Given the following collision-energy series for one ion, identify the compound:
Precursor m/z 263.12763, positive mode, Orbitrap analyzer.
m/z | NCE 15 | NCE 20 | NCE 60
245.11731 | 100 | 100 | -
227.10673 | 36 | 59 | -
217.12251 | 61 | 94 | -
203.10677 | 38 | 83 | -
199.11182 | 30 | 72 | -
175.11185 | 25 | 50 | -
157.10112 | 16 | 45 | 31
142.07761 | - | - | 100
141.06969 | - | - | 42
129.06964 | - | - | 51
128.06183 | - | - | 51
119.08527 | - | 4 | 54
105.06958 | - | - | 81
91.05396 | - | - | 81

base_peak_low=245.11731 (C15H17O3+); base_peak_high=142.07761 (C11H10+)
1. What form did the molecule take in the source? [M+H]+
2. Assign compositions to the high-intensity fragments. 245.11731 C15H17O3+, 227.10673 C15H15O2+, 217.12251 C14H17O2+, 203.10677 C13H15O2+, 199.11182 C14H15O+, 175.11185 C12H15O+, 157.10112 C12H13+, 142.07761 C11H10+
3. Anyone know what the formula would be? C15H18O4
4. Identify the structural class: Terpene lactones
5. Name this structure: Psilostachyin B
6. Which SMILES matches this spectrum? C=C1C(=O)OC2C1CCC(C)=C1CCC(=O)OC12C
